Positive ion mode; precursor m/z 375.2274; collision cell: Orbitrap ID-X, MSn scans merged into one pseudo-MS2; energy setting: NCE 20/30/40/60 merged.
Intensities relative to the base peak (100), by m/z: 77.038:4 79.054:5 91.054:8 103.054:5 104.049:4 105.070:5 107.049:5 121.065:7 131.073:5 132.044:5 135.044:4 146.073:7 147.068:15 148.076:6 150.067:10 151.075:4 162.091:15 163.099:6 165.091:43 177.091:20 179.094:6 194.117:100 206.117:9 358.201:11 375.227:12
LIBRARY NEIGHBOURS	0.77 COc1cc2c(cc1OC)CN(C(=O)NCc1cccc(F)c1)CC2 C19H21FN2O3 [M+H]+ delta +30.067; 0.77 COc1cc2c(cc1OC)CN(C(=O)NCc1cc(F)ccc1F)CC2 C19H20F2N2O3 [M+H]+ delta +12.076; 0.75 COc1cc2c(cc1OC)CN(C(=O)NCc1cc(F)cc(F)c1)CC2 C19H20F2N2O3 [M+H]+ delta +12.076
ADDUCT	[M+H]+
CANDIDATE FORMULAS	C18H34ClF3O2 (+0.5 ppm), C21H30N2O4 (-1.2 ppm), C22H31FN2S (+2.5 ppm), C12H29F3N8S (+3.5 ppm); 22 CHNOPSFCl formulas within 5 ppm
FORMULA	C21H30N2O4
FRAGMENTS	194.117 C11H16NO2+; 177.091 C11H13O2+; 165.091 C10H13O2+; 162.091 C10H12NO+; 147.068 C9H9NO+
DIAGNOSTIC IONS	121.065 = methoxybenzyl, 91.054 = benzyl/tropylium
RDBE	8
SMILES	COc1cc(CCN)c(Cc2cc(OC)c(OC)cc2CCN)cc1OC
